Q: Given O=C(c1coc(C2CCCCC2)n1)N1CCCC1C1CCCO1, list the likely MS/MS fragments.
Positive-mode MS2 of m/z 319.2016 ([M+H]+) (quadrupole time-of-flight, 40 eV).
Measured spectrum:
77.039 0.02 C6H5+
79.055 0.09 C6H7+
83.086 0.02 C6H11+
91.055 0.03 C7H7+
95.086 0.12 C7H11+
96.008 0.05 C4H2NO2+
96.083 0.04 C6H10N+
107.086 0.03 C8H11+
122.097 0.03 C8H12N+
124.113 0.11 C8H14N+
150.092 0.11 C9H12NO+
178.087 1.00 C10H12NO2+
195.114 0.05 C10H15N2O2+
196.099 0.07
207.114 0.07 C11H15N2O2+
247.146 0.02 C14H19N2O2+
289.192 0.02 C17H25N2O2+
319.204 0.03 C18H27N2O3+
